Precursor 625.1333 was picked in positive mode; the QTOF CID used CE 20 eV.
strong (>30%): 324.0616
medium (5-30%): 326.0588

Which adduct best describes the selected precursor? [2M+Na]+. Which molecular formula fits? C13H16ClNO5. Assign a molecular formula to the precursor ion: C26H32Cl2N2NaO10+.
